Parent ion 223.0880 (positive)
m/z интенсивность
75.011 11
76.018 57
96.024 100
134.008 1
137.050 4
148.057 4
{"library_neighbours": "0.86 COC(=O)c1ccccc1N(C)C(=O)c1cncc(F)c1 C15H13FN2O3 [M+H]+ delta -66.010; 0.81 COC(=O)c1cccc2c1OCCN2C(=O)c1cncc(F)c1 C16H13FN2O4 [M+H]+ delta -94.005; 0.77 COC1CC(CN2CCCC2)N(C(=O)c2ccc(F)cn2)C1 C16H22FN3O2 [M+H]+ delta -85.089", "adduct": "[M+H-CH3OH]+", "formula": "C12H15FN2O3", "fragments": "137.050 C7H6FN2+; 96.024 C5H3FN+; 76.018 C5H2N+", "groups": "amide, methoxy, pyridine, morpholine, aryl fluoride", "name": "4-(5-fluoropyridine-2-carbonyl)-2-(methoxymethyl)morpholine", "smiles": "COCC1CN(C(=O)c2ccc(F)cn2)CCO1", "instrument": "Bruker timsTOF Pro 2", "collision_energy": "60 eV", "ccs": "140.3"}
